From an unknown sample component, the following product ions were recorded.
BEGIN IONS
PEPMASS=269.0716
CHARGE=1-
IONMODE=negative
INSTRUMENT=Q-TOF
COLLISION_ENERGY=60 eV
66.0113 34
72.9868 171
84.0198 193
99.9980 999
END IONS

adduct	[M-H]-
formula	C10H14N4O3S
smiles	COC(=O)CC1(NC(=O)Nc2nncs2)CCC1
